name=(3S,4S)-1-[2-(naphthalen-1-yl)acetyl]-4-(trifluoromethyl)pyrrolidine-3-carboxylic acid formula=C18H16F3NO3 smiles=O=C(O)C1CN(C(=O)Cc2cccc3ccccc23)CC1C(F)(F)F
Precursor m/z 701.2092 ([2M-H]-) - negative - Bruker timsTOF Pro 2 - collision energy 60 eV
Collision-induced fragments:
114.0358 2
141.0713 8
142.0310 7
162.0373 13
166.0663 22
182.0438 100
350.1011 2
